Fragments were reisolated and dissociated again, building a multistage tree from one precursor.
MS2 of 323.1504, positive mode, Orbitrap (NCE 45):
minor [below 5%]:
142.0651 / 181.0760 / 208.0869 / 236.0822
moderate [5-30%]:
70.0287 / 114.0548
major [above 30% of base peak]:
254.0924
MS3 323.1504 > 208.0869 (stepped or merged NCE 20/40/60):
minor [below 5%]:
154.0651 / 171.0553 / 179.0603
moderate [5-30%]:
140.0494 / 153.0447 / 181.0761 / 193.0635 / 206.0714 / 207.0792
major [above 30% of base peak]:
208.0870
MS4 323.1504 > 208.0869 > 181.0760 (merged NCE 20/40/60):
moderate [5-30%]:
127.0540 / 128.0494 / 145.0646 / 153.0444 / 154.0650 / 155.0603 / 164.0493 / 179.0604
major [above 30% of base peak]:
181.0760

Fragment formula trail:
C18H19N4O2+ -(C5H9NO2)-> C13H10N3+ -(CHN)-> C12H9N2+
ADDUCT	[M+H]+
FORMULA	C18H18N4O2
SMILES	Cc1cc(-c2ccccc2)nc2cc(C(=O)N3CCOCC3)nn12
NAME	7-methyl-2-(4-morpholinylcarbonyl)-5-phenylpyrazolo[1,5-a]pyrimidine
